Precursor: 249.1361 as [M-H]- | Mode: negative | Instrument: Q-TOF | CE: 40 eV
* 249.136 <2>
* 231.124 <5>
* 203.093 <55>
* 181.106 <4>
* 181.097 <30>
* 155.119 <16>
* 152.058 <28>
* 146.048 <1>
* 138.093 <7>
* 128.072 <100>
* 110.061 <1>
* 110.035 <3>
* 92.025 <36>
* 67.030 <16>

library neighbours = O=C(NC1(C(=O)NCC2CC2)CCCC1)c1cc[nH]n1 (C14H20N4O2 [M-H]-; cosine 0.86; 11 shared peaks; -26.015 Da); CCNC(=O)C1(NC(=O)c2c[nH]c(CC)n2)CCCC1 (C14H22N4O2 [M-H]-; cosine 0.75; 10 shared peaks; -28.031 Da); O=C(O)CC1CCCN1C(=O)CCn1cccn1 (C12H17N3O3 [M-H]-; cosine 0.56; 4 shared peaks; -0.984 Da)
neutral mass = 250.1430
formula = C12H18N4O2
rdbe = 6
groups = amide; pyrazole
smiles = CCNC(=O)C1(NC(=O)c2cc[nH]n2)CCCC1
name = N-[1-(ethylcarbamoyl)cyclopentyl]-1H-pyrazole-3-carboxamide
